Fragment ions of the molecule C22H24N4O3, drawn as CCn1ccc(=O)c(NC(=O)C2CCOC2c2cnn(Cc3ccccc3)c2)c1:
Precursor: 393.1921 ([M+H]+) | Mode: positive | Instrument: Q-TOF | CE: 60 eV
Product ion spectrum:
Large [> 30 %]: 137.0350 [C6H5N2O2+], 165.0664 [C8H9N2O2+] | Medium [5–30 %]: 82.0290 [C4H4NO+], 91.0546 [C7H7+], 111.0555 [C5H7N2O+], 139.0871 [C7H11N2O+] | Small [≤ 5 %]: 109.0400 [C5H5N2O+], 124.0634 [C6H8N2O+], 150.0432 [C7H6N2O2+]
Ion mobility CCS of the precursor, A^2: 189.0
